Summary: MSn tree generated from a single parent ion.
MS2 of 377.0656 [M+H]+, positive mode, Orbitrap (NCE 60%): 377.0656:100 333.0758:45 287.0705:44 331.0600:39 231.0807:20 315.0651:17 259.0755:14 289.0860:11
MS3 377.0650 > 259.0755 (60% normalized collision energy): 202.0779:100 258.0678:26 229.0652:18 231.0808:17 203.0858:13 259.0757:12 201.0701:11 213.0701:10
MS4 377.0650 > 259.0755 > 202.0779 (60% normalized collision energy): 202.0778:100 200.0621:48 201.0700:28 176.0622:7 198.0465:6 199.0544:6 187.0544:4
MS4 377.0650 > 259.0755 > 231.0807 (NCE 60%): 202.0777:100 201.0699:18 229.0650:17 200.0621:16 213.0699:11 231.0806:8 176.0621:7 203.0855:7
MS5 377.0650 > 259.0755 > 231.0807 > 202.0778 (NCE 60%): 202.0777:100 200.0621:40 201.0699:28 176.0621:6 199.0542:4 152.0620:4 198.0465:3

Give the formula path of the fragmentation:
C21H13O7+ -(C3H2O5)-> C18H11O2+ -(CO)-> C17H11O+ -(CHO)-> C16H10+
Predicted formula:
C21H12O7
Name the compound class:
1-benzopyrans
Proposed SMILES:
O=C(O)c1ccc2c(c1)C1(OC2=O)c2ccc(O)cc2Oc2cc(O)ccc21
Can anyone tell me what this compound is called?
6-Carboxyfluorescein
